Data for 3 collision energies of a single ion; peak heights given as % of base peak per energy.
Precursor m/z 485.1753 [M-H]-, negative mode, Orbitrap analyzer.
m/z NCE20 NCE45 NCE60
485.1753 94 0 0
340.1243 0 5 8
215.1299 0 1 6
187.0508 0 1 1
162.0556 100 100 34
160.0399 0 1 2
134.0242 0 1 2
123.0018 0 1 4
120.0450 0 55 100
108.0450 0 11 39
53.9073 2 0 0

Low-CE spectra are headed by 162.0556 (C9H8NO2-); high-CE spectra are headed by 120.0450 (C7H6NO-).
What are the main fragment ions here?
162.0556 C9H8NO2-, 120.0450 C7H6NO-, 108.0450 C6H6NO-
Which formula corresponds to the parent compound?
C26H26N6O2S
Predicted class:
Organoheterocyclic compounds > Diazinanes > Piperazines
Compound:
Olmutinib
Structure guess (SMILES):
C=CC(=O)Nc1cccc(Oc2nc(Nc3ccc(N4CCN(C)CC4)cc3)nc3ccsc23)c1
